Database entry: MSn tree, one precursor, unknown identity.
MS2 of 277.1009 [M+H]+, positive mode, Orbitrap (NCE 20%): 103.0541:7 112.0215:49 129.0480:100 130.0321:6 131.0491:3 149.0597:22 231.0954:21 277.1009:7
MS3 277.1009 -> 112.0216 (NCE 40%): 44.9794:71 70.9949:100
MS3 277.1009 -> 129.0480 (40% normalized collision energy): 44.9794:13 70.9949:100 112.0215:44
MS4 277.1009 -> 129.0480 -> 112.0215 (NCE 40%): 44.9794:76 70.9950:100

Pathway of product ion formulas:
C14H17N2O2S+ -(C9H11NO2)-> C5H6NS+
C14H17N2O2S+ -(C9H8O2)-> C5H9N2S+ -(H3N)-> C5H6NS+
Q: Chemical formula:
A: C14H16N2O2S
Q: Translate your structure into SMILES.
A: Cc1nc(CNC(C)(C(=O)O)c2ccccc2)cs1
Q: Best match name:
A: 2-{[(2-methyl-1,3-thiazol-4-yl)methyl]amino}-2-phenylpropanoic acid
